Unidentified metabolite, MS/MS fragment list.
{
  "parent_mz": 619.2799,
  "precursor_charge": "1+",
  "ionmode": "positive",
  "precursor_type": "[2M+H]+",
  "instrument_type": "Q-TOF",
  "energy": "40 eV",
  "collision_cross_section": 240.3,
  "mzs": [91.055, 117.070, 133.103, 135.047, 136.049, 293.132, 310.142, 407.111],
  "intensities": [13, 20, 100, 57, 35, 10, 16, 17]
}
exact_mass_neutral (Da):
309.1365
What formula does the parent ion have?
C38H39N2O6+
Identify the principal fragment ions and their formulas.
135.047 C8H7O2+; 133.103 C10H13+; 117.070 C9H9+
Give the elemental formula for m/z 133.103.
C10H13+
Indicative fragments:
91.055 = benzyl/tropylium
Empirical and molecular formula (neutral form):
C19H19NO3
Ring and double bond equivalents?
11
What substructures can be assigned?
carboxylic acid, amide, benzene ring
Please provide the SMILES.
c1cc(CNC(=O)CC2(c3ccccc3)CC2)cc(C(=O)O)c1
Record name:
3-{[2-(1-phenylcyclopropyl)acetamido]methyl}benzoic acid
